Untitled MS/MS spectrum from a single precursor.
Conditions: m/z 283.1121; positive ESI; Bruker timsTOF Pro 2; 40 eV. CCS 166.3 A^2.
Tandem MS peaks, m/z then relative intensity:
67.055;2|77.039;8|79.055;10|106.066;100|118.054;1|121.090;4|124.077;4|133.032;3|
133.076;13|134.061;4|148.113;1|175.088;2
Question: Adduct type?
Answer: [M+H]+
Question: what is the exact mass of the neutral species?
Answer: 282.1038
Question: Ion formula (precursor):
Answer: C13H19N2O3S+
Question: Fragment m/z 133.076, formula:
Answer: C8H9N2+
Question: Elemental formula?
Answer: C13H18N2O3S
Question: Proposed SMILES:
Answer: CCc1ccnc(C(=O)NC2CCCS(=O)(=O)C2)c1
